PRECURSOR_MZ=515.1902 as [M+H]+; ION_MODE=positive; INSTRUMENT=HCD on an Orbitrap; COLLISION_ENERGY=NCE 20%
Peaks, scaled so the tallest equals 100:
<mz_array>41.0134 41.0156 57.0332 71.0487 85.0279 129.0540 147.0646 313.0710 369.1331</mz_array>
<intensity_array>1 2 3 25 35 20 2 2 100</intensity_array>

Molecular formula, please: C27H30O10
Predicted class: Flavonoids / Flavonoid glycosides
Q: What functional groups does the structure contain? phenol, alcohol, methoxy, glycoside, benzene ring, prenyl
Which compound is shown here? Baohuoside I
Proposed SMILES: COc1ccc(-c2oc3c(CC=C(C)C)c(O)cc(O)c3c(=O)c2OC2OC(C)C(O)C(O)C2O)cc1
Known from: Epimedium sagittatum, Epimedium pubescens, Epimedium acuminatum, Epimedium sempervirens and 7 more
